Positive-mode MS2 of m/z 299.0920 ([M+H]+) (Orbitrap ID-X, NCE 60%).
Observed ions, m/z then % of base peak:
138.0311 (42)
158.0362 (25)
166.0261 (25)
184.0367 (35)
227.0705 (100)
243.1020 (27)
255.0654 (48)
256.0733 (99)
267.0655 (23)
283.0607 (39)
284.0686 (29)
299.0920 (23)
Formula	C17H14O5
Smiles	COc1ccc(-c2coc3cc(OC)cc(O)c3c2=O)cc1
Name	5-Hydroxy-4',7-dimethoxyisoflavone
